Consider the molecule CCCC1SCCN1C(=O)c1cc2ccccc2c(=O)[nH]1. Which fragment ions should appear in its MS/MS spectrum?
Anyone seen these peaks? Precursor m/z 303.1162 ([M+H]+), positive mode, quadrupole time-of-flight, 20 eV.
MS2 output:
87.027 8 C4H7S+
115.058 100 C6H11S+
116.057 4
171.059 4
172.034 7
172.042 39
215.082 96 C12H11N2O2+
303.117 43 C16H19N2O2S+
CCS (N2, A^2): 168.7
